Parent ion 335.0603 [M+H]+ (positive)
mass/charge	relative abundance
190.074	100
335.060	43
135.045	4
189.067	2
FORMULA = C16H12ClFN2O3
NAME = 2-[(4-chloro-3-fluorophenoxy)methyl]-5-(2-methoxyphenyl)-1,3,4-oxadiazole
SMILES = COc1ccccc1-c1nnc(COc2ccc(Cl)c(F)c2)o1
INSTRUMENT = Bruker timsTOF Pro 2
COLLISION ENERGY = 20 eV
CCS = 177.0
